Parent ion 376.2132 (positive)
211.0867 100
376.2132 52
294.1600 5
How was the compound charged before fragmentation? [M+H]+. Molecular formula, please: C22H25N5O. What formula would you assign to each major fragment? 294.1600 C18H20N3O+; 211.0867 C13H11N2O+. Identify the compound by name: 4-{3-[4-(5-methyl-1H-imidazol-1-yl)piperidine-1-carbonyl]-1H-indol-1-yl}butanenitrile. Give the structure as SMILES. Cc1cncn1C1CCN(C(=O)c2cn(CCCC#N)c3ccccc23)CC1. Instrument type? Orbitrap ID-X. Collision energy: NCE 20.
